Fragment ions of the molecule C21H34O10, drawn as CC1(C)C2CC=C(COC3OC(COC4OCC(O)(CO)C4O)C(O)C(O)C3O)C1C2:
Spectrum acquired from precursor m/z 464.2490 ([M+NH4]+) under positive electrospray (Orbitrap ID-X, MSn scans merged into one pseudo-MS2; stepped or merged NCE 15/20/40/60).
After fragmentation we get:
- Large [30-100%]: 51.0230,69.0333,77.0385,85.0282,91.0541,93.0697,97.0283,107.0854,115.0388,133.0493,135.1167,295.1027
